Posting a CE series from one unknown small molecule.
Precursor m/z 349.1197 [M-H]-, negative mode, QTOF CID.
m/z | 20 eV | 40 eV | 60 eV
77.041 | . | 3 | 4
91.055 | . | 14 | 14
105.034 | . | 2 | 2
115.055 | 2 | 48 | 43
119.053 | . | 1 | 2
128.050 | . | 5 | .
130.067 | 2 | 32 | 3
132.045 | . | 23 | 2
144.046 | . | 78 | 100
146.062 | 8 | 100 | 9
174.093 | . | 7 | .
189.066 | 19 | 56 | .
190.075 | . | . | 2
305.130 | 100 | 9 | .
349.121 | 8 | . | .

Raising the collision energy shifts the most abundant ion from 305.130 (C19H17N2O2-) to 144.046 (C9H6NO-).
formula: C20H18N2O4
smiles: O=C(CN1Cc2ccccc2C1=O)NC1CC(C(=O)O)c2ccccc21
